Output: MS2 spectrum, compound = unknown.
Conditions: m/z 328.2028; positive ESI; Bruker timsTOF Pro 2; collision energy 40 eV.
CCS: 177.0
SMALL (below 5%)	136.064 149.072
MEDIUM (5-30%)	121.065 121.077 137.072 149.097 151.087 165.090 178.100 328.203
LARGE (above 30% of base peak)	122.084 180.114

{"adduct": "[M+H]+", "formula": "C19H25N3O2", "smiles": "COc1ccc(CC(C)N(C)C(=O)c2ccnc(N(C)C)c2)cc1", "name": "2-(dimethylamino)-N-[1-(4-methoxyphenyl)propan-2-yl]-N-methylpyridine-4-carboxamide"}
